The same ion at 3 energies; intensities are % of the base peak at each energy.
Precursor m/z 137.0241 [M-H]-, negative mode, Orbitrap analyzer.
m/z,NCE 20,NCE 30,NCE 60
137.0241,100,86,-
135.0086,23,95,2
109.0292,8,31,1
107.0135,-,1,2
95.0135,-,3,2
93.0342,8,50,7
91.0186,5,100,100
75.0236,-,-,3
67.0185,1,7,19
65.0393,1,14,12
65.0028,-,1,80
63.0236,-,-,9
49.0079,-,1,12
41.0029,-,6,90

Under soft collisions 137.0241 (C7H5O3-) leads; under hard collisions 91.0186 (C6H3O-) leads.
Formula: C7H6O3
Np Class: Shikimates and Phenylpropanoids / Phenolic acids (C6-C1)
Smiles: O=Cc1ccc(O)cc1O
Name: 2,4-DIHYDROXYBENZALDEHYDE
Main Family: Moraceae
